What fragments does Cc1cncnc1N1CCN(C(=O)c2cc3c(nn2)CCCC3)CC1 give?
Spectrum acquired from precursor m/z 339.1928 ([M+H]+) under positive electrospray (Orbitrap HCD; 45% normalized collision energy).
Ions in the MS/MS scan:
BEGIN PEAKS
#1 m=339.192 i=4 C18H23N6O+
#2 m=230.129 i=9 C13H16N3O+
#3 m=204.113 i=14 C11H14N3O+
#4 m=200.118 i=5 C12H14N3+
#5 m=179.081 i=4
#6 m=136.087 i=100 C7H10N3+
#7 m=109.076 i=2
#8 m=105.070 i=2
END PEAKS
